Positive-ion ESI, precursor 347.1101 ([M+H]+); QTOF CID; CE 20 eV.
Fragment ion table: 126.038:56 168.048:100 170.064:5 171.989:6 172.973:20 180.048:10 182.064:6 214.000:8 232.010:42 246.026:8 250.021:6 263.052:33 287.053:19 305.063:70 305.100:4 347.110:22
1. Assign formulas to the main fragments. 305.063 C11H17N2O4S2+; 287.053 C11H15N2O3S2+; 263.052 C9H15N2O3S2+; 246.026 C9H12NO3S2+; 232.010 C8H10NO3S2+; 172.973 C6H5O2S2+; 168.048 C8H10NOS+; 126.038 C6H8NS+
2. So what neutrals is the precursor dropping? C3H6 (propene) to 305.063
3. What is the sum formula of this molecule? C14H22N2O4S2
4. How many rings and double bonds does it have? 5
5. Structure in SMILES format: CC(=O)NCCc1ccc(S(=O)(=O)N2CC(OC(C)C)C2)s1
